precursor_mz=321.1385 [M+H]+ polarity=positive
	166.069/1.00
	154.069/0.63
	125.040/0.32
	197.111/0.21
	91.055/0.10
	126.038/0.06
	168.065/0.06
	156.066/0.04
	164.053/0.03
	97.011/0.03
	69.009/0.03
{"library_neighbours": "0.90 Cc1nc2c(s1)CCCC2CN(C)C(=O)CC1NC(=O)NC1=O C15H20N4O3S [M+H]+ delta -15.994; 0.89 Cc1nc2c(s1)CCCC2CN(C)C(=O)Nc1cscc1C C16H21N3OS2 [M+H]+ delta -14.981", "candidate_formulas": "C15H20N4O2S (+1.6 ppm), C12H21FN4O3S (-1.9 ppm), C8H20F3N6O2P (-7.9 ppm); 47 CHNOPSFCl formulas within 10 ppm", "formula": "C15H20N4O2S", "groups": "urea; thiazole", "smiles": "Cc1nc2c(s1)CCCC2CN(C)C(=O)Nc1nocc1C", "instrument": "Bruker timsTOF Pro 2", "collision_energy": "40 eV", "ccs": "169.6"}
